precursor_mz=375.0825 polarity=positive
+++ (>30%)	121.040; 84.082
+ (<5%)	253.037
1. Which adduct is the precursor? [M+H]+
2. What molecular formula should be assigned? C17H19BrN4O
3. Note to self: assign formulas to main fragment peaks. 121.040 C6H5N2O+, 84.082 C5H10N+
4. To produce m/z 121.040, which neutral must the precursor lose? C11H15BrN2
5. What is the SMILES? N(c1cccc(Br)c1)C1CCCN(C(=O)Nc2ccncc2)C1
6. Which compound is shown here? 3-[(3-bromophenyl)amino]-N-(pyridin-4-yl)piperidine-1-carboxamide
7. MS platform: Bruker timsTOF Pro 2
8. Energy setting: 40 eV
9. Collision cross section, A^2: 176.0
